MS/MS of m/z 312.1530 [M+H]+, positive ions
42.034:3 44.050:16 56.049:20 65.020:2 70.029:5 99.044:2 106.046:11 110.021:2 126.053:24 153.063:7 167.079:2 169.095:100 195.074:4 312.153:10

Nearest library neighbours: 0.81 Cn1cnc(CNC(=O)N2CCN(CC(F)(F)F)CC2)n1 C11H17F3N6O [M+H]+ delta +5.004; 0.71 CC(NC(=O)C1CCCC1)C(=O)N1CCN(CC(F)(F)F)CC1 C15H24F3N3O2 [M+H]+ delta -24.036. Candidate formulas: C12H20F3N3O3 (+0.2 ppm), C13H24F2NO3P (-1.5 ppm), C9H22ClN7O3 (-5.0 ppm); 12 CHNOPSFCl formulas within 5 ppm. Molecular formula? C12H20F3N3O3. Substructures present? tertiary amine; urea; piperazine; trifluoromethyl. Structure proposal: O=C(NCC1COCCO1)N1CCN(CC(F)(F)F)CC1. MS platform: Orbitrap ID-X, MSn scans merged into one pseudo-MS2. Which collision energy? NCE 15/20/40/60 merged.
